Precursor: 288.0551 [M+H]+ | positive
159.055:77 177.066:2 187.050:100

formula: C12H9N5O2S
fragments: 187.050 C10H7N2O2+; 159.055 C9H7N2O+
smiles: O=C(Cn1ncc2ccccc2c1=O)Nc1nncs1
instrument: Orbitrap ID-X
collision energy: 20% (normalized)
